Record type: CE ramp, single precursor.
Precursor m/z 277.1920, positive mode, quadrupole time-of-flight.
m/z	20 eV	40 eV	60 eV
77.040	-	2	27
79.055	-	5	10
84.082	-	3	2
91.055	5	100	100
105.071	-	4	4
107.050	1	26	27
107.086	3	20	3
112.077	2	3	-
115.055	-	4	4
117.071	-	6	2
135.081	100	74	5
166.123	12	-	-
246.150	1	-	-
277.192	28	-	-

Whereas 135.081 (C9H11O+) is the most intense fragment under gentle conditions, 91.055 (C7H7+) prevails under harsh ones.
ADDUCT: [M+H]+
FRAGMENTS: 166.123 C10H16NO+; 135.081 C9H11O+; 107.086 C8H11+; 107.050 C7H7O+; 91.055 C7H7+; 79.055 C6H7+; 77.040 C6H5+
FORMULA: C16H24N2O2
SMILES: CCOc1ccccc1CN(C)C(=O)C1CCCC1N
